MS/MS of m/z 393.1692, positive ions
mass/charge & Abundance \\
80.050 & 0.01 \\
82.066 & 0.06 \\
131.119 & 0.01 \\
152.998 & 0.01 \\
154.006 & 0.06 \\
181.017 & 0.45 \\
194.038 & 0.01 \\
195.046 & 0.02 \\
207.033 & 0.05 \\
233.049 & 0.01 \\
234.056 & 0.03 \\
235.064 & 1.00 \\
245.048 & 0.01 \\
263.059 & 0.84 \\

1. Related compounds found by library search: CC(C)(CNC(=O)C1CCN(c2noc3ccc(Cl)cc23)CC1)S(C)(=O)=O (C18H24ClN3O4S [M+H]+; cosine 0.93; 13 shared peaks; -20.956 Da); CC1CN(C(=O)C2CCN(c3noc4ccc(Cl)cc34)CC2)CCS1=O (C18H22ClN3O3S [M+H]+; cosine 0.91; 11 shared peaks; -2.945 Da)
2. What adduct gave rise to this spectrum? [M+H]+
3. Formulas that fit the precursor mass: C19H25ClN4O3 (+1.0 ppm), C18H25N4O4P (+1.5 ppm), C28H24S (+5.2 ppm), C20H28N2O2S2 (+6.9 ppm), C17H24F4N4S (-9.8 ppm); 125 CHNOPSFCl formulas within 10 ppm
4. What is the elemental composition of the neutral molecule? C19H25ClN4O3
5. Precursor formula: C19H26ClN4O3+
6. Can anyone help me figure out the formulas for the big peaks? 235.064 C12H12ClN2O+, 207.033 C10H8ClN2O+, 181.017 C8H6ClN2O+, 154.006 C7H5ClNO+, 82.066 C5H8N+
7. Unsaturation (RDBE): 9
8. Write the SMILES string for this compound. CCN(CC(=O)N(C)C)C(=O)C1CCN(c2noc3ccc(Cl)cc23)CC1
9. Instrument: Bruker timsTOF Pro 2
10. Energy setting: 40 eV
11. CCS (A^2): 186.4
